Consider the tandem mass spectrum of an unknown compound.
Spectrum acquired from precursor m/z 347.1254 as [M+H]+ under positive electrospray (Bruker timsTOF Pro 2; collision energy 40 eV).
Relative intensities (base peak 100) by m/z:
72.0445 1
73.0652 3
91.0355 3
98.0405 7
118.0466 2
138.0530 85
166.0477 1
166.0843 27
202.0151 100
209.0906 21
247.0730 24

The [M+H]+ assignment implies a neutral mass of 347.1254 - 1.0073 = 346.1181 Da.
Elemental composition C12H21F3N2O4S (+2.1 ppm, RDBE 2), picked from 87 formulas within 10 ppm.
Interpretation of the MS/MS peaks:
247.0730 C7H14F3N2O2S+, loss of C5H8O2
202.0151 C5H7F3NO2S+, loss of C7H15NO2
166.0843 C7H11F3N+, loss of C5H11NO4S
138.0530 C5H7F3N+, loss of C7H15NO4S
Candidate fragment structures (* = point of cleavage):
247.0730 *N1CC(C(F)(F)F)C(S(=O)(=O)N(C)C)C1
138.0530 *C1CN(*)CC1C(F)(F)F
With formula C12H21F3N2O4S, the structure that explains the spectrum is CC(C)C(O)C(=O)N1CC(C(F)(F)F)C(S(=O)(=O)N(C)C)C1.
